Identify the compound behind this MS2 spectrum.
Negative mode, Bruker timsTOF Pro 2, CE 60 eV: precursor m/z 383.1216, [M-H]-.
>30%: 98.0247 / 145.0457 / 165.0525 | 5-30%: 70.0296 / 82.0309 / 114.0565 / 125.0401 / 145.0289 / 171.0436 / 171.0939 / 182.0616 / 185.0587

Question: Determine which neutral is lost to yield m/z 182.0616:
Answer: C6H10F3NO3
Question: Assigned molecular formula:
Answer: C18H19F3N2O4
Question: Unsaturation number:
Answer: 9
Question: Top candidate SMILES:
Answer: c1cc(C2C(C(=O)N3CCC(C(=O)O)C3)CC(=O)N2C)ccc1C(F)(F)F
